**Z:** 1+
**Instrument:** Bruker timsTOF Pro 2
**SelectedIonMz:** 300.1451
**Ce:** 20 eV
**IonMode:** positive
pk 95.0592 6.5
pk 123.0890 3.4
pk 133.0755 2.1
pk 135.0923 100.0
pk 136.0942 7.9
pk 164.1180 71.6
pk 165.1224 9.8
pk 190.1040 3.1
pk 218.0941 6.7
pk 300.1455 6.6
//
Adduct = [M+H]+
Precursor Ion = C15H18N5O2+
Fragments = 218.0941 C11H12N3O2+; 164.1180 C9H14N3+; 135.0923 C8H11N2+; 95.0592 C5H7N2+
Formula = C15H17N5O2
Groups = tertiary amine, pyrrolidine, furan, pyrazole
Smiles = n1c(-c2ccoc2)noc1CN1CCCC1c1cnn(C)c1
